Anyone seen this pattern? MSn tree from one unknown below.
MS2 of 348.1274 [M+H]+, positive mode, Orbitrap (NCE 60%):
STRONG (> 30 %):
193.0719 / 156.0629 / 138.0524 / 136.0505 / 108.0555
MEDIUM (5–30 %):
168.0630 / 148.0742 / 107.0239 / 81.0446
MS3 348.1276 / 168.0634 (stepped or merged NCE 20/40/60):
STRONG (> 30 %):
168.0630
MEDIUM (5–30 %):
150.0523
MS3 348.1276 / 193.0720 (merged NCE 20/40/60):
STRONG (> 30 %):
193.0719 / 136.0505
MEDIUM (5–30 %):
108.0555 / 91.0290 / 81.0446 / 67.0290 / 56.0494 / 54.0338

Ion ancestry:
C13H17F3N5O3+, minus C7H8N4O2 gives C6H9F3NO+
C13H17F3N5O3+, minus C5H8F3NO gives C8H9N4O2+
1. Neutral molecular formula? C13H16F3N5O3
2. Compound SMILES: Cn1c(=O)c2[nH]c(CN3CCC(O)(C(F)(F)F)C3)nc2n(C)c1=O
